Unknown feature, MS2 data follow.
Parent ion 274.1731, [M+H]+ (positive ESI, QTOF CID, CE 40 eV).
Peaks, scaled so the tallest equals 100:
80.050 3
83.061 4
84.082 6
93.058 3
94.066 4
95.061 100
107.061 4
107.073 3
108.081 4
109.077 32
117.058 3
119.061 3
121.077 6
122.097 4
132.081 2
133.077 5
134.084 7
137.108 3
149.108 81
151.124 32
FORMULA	C13H21F2N3O
SMILES	C1N(CCOCC(F)F)Cc2cn[nH]c2CC1(C)C
NAME	5-[2-(2,2-difluoroethoxy)ethyl]-7,7-dimethyl-1H,4H,5H,6H,7H,8H-pyrazolo[4,3-c]azepine
